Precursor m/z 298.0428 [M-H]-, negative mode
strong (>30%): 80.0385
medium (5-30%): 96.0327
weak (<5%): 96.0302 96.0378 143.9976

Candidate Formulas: C12H14ClN3O2S (+1.8 ppm), C10H16ClFNO4P (+3.8 ppm), C14H12ClF2NO2 (-8.0 ppm), C11H11FN3O4P (+9.9 ppm); 55 CHNOPSFCl formulas within 10 ppm
Formula: C12H14ClN3O2S
Smiles: c1cc(N(C)S(=O)(=O)c2cn[nH]c2C)cc(Cl)c1C
Instrument: Bruker timsTOF Pro 2
Collision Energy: 60 eV
Ccs: 164.4
